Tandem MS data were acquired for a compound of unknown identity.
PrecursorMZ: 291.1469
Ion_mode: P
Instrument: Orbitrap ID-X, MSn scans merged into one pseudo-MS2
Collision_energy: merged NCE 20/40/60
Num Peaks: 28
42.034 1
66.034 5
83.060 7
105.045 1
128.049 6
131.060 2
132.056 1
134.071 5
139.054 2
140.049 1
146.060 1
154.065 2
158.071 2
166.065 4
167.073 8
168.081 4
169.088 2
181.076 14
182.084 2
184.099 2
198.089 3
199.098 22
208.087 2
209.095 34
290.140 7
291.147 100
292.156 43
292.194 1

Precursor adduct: [M]+. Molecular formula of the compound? C17H17N5. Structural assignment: Cc1cc(N)nc(Nc2ccc(Nc3ccccc3)cc2)n1.
